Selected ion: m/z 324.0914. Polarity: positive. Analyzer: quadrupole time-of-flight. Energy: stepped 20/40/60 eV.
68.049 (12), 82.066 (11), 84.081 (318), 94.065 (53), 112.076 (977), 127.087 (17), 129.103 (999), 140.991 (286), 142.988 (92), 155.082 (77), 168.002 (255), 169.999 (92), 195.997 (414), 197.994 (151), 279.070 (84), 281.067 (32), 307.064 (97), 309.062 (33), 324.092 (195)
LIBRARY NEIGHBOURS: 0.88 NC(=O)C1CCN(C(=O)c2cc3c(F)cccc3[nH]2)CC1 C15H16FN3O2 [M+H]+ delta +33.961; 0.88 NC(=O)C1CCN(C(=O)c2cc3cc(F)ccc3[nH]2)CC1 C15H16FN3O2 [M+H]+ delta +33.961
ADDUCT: [M+H]+
FORMULA: C15H15ClFN3O2
PRECURSOR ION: C15H16ClFN3O2+
NAME: 1-(3-chloro-5-fluoro-1H-indole-2-carbonyl)piperidine-4-carboxamide
SMILES: NC(=O)C1CCN(C(=O)c2[nH]c3ccc(F)cc3c2Cl)CC1
